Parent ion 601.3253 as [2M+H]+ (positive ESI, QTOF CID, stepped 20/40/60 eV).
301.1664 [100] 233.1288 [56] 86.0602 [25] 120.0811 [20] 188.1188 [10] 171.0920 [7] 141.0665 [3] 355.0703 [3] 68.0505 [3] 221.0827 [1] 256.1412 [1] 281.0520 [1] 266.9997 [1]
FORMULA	C16H20N4O2
FRAGMENTS	301.1664 C16H21N4O2+; 233.1288 C13H17N2O2+; 86.0602 C4H8NO+
GROUPS	amide; alcohol; secondary amine; benzene ring; pyrrolidine; pyrazole
SMILES	c1(Cn2cccn2)ccc(CNC(=O)C2CC(O)CN2)cc1
